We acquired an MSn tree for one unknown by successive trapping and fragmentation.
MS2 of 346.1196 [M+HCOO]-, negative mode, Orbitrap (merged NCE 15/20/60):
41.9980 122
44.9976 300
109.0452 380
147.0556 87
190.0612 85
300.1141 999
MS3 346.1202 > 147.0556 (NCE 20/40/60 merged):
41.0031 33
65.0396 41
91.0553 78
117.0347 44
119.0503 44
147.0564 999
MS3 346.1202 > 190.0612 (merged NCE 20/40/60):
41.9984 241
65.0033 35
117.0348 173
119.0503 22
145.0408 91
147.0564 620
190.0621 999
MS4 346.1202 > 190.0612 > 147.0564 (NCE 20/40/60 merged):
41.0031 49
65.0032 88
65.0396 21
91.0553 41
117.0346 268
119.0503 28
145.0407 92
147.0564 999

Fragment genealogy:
C17H17FN3O4- -(C9H10FNO3)-> C8H7N2O-
C17H17FN3O4- -(C8H9FO2)-> C9H8N3O2- -(CHNO)-> C8H7N2O-
- What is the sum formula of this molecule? C16H16FN3O2
- Best-matching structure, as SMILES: O=C(Cc1cccc(F)c1)NC1CCc2n[nH]c(=O)cc2C1
